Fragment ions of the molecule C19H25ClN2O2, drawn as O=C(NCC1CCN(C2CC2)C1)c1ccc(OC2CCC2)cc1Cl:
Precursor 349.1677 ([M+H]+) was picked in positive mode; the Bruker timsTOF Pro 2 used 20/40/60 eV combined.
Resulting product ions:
98.9997 6
124.1123 2
126.9951 6
154.9901 100
209.0368 20
349.1682 78
CCS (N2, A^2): 188.2
